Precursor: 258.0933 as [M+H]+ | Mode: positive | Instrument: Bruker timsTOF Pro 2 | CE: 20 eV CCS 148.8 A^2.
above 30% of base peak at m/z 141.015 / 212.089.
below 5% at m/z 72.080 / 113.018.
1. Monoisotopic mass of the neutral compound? 257.0863
2. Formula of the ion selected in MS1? C12H14F2NO3+
3. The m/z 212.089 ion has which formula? C11H12F2NO+
4. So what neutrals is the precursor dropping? CH2O2 (formic acid (or H2O + CO)) to 212.089
5. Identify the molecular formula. C12H13F2NO3
6. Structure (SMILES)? CC(C)C(NC(=O)c1c(F)cccc1F)C(=O)O
